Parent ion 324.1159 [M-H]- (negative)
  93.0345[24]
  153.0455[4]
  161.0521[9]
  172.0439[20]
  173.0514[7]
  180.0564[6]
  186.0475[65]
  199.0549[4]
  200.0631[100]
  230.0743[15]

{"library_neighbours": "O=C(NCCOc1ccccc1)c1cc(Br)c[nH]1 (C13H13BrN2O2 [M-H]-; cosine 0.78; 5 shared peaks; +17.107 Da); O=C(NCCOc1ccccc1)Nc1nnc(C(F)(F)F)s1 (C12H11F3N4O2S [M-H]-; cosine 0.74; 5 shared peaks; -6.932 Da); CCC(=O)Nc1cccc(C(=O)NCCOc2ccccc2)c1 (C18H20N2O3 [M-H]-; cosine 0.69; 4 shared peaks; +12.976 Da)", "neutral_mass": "325.1227", "formula": "C18H16FN3O2", "fragments": "200.0631 C11H7FN3-; 186.0475 C10H5FN3-; 93.0345 C6H5O-", "smiles": "N(CCOc1ccccc1)C(=O)c1c[nH]nc1-c1ccc(F)cc1", "instrument": "Bruker timsTOF Pro 2", "collision_energy": "40 eV", "ccs": "181.8"}
